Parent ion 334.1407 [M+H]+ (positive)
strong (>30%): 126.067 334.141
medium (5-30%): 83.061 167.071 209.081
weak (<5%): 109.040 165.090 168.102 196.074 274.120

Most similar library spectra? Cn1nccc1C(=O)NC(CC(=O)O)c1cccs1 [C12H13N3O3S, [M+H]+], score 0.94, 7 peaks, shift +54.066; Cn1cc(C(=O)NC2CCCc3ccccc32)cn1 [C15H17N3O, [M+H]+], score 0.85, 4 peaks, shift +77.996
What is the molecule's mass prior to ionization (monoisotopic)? 333.1325
Predicted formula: C16H19N3O5
Fragment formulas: 209.081 C11H13O4+; 167.071 C9H11O3+; 126.067 C5H8N3O+
Connectivity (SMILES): COc1ccc(C(CC(=O)O)NC(=O)c2ccnn2C)cc1OC
Which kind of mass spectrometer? Bruker timsTOF Pro 2
Which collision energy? 20 eV
Collision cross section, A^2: 186.7
